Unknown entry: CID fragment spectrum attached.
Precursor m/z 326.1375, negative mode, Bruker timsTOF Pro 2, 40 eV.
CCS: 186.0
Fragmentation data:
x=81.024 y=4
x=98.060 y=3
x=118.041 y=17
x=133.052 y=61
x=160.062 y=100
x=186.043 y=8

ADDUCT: [M-H]-
FORMULA: C15H17N7O2
NAME: 1-[1-(3,5-dimethyl-1,2-oxazol-4-yl)ethyl]-3-[1-(pyrimidin-2-yl)-1H-pyrazol-4-yl]urea
SMILES: Cc1noc(C)c1C(C)NC(=O)Nc1cnn(-c2ncccn2)c1
